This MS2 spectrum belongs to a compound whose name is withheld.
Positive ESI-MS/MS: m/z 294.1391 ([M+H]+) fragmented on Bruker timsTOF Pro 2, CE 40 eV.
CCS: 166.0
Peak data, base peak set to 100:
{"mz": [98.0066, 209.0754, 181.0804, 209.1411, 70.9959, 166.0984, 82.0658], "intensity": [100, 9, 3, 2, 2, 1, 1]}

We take [M+H]+, so the intact neutral weighs 294.1391 - 1.0073 = 293.1318 Da.
22 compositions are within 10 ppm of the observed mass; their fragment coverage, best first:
C10H20FN5O2S -1.2 ppm, 100%
C13H19N5OS +2.7 ppm, 100%
C11H24N3O2PS -2.9 ppm, 100%
C12H24ClN3OS -3.5 ppm, 100%
Rather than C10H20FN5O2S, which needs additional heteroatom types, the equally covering C13H19N5OS is selected (+2.7 ppm, RDBE 7).
Diagnostic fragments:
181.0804 C9H13N2S+, loss of C4H7N3O
98.0066 C4H4NS+, loss of C9H16N4O
Structural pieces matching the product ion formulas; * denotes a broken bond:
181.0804 *C1CCN(Cc2cncs2)CC1
98.0066 *Cc1cncs1
It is N,N-dimethyl-5-{1-[(1,3-thiazol-5-yl)methyl]piperidin-4-yl}-1,2,4-oxadiazol-3-amine, C13H19N5OS; SMILES string CN(C)c1noc(C2CCN(Cc3cncs3)CC2)n1.
